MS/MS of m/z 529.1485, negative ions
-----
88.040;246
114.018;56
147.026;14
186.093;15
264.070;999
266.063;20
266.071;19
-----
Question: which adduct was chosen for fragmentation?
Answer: [2M-H]-
Question: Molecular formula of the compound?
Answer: C13H15NO3S
Question: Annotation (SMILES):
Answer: CC(NC(=O)C1SCCc2ccccc21)C(=O)O
Question: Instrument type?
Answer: Bruker timsTOF Pro 2
Question: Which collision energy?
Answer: 20/40/60 eV combined
Question: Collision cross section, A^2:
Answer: 221.9
